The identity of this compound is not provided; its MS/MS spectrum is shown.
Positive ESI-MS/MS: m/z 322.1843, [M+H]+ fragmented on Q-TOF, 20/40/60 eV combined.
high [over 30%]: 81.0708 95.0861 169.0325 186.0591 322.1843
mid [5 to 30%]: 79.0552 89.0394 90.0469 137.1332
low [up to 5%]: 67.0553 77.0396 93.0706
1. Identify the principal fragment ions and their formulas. 186.0591 C8H12NO2S+, 169.0325 C8H9O2S+, 137.1332 C10H17+, 95.0861 C7H11+, 81.0708 C6H9+
2. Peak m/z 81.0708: C6H9+
3. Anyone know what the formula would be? C18H27NO2S
4. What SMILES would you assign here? C(NC1CCCC12CCCCC2)c1cccc(S(C)(=O)=O)c1
5. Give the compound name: N-[(3-methanesulfonylphenyl)methyl]spiro[4.5]decan-1-amine
